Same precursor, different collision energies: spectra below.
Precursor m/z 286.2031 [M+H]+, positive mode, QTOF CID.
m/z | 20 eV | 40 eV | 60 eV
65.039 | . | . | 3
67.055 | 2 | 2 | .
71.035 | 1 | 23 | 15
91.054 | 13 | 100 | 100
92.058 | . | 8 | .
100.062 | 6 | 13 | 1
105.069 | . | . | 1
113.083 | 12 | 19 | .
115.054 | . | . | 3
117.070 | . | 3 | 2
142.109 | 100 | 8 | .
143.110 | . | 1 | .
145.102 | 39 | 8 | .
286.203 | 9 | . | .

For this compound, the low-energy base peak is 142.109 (C5H12N5+) and the high-energy base peak is 91.054 (C7H7+).
FORMULA	C16H23N5
SMILES	CCCn1nnnc1CNC(c1ccccc1)C1CCC1
